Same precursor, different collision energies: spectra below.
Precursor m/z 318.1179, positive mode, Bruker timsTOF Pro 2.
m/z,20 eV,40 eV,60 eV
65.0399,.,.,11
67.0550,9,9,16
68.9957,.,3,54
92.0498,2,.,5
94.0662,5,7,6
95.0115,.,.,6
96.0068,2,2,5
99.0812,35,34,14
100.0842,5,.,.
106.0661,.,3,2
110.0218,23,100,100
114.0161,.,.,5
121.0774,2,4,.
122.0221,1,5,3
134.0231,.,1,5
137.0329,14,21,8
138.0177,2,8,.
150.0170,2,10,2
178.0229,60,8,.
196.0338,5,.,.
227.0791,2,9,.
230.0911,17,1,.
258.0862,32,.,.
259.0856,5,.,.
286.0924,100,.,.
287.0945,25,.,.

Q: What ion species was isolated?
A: [M+H]+
Q: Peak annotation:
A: 286.0924 C11H11F3N5O+, 99.0812 C6H11O+, 68.9957 CF3+, 67.0550 C5H7+
Q: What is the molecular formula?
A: C12H14F3N5O2
Q: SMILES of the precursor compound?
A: COC1(c2noc(-c3nnn(C)c3C(F)(F)F)n2)CCCC1
Q: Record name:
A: 3-(1-methoxycyclopentyl)-5-[1-methyl-5-(trifluoromethyl)-1H-1,2,3-triazol-4-yl]-1,2,4-oxadiazole
